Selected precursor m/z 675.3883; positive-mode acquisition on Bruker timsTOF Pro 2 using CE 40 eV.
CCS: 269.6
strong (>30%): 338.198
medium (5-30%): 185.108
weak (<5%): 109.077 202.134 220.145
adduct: [2M+H]+
formula: C19H23N5O
smiles: Cc1n[nH]c(C)c1CC(=O)NC1CCCN(c2ccccc2C#N)C1
